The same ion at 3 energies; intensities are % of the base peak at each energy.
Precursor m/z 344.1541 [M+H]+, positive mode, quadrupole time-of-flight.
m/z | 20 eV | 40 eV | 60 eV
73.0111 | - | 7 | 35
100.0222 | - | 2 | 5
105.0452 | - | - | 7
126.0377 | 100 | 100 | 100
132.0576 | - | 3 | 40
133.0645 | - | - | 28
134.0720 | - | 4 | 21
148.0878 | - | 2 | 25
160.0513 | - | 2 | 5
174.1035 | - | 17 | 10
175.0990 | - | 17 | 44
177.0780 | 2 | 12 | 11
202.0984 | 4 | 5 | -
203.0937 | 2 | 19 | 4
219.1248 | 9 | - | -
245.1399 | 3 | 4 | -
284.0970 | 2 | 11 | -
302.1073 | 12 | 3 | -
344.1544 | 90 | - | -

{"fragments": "302.1073 C14H16N5OS+, 284.0970 C14H14N5S+, 203.0937 C10H11N4O+, 177.0780 C8H9N4O+, 175.0990 C9H11N4+, 174.1035 C10H12N3+, 134.0720 C7H8N3+, 126.0377 C6H8NS+", "formula": "C17H21N5OS", "smiles": "Cc1cc(C(=O)NC(C)c2ncc(C)s2)c2cnn(C(C)C)c2n1"}
